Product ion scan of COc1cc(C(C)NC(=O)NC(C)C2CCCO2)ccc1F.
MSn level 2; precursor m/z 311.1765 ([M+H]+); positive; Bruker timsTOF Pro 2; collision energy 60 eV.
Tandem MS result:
Abundant (30-100%): 138.0483 [C8H7FO+]	109.0449 [C7H6F+]	103.0546 [C8H7+]	99.0809 [C6H11O+]	77.0392	153.0715 [C9H10FO+] | Less abundant (5-30%): 110.0528 [C7H7F+]	81.0705 [C6H9+]
